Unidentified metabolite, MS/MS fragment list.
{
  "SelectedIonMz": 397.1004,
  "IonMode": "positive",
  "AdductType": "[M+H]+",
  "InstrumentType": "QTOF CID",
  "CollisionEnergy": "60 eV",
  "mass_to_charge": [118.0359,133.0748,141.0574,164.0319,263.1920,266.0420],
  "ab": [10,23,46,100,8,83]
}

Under [M+H]+, neutral M equals 397.1004 - 1.0073 = 396.0931 Da.
Accurate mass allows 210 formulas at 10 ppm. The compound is C18H15F3N2O5 (-0.5 ppm, 11 rings plus double bonds).
Fragment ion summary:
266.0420 C13H7F3NO2+, loss of C5H9NO3
164.0319 C6H5F3NO+, loss of C12H11NO4
Pieces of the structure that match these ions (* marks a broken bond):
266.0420 *C(=O)c1ccc(Oc2ccc(C(F)(F)F)cn2)cc1
164.0319 *Oc1ccc(C(F)(F)F)cn1
Confirmed: O=C(O)C1CN(C(=O)c2ccc(Oc3ccc(C(F)(F)F)cn3)cc2)CCO1 (C18H15F3N2O5).
Be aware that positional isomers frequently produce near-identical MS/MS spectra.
